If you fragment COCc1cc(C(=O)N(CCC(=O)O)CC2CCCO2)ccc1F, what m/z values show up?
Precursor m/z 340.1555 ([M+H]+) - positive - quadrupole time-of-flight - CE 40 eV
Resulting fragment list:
107.030=0.163
109.045=0.053
114.092=0.036
137.040=0.201
139.056=0.050
167.051=1.000
